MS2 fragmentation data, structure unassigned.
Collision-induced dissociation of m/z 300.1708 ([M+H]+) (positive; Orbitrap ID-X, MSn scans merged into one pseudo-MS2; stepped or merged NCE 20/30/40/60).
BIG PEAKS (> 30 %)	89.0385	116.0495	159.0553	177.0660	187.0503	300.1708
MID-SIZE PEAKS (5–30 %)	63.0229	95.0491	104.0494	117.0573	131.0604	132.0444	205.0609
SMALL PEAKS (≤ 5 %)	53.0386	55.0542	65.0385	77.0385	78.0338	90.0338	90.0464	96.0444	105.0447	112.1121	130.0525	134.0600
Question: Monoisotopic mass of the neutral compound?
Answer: 299.1634
Question: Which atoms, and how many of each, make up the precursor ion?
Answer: C17H22N3O2+
Question: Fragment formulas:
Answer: 187.0503 C10H7N2O2+; 159.0553 C9H7N2O+; 116.0495 C8H6N+
Question: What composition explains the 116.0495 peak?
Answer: C8H6N+
Question: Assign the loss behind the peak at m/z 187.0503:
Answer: C7H15N
Question: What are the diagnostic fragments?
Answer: 77.0385 = phenyl
Question: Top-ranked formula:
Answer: C17H21N3O2
Question: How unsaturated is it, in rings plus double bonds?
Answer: 9
Question: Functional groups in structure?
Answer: amide, benzene ring, imidazole
Question: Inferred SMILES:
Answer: CC1CCCN(C(=O)c2cccc(-n3cc[nH]c3=O)c2)CC1
